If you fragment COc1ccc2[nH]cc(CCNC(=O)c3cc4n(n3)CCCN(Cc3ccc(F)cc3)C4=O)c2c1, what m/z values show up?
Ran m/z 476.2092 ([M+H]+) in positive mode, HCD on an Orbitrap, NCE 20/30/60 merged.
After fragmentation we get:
#MZ  RA  Ion
109.045  2  C7H6F+
131.073  4
143.073  7
159.068  21
174.091  100  C11H12NO+
286.099  3  C15H13FN3O2+
303.126  3  C15H16FN4O2+
304.110  6
476.209  15  C26H27FN5O3+
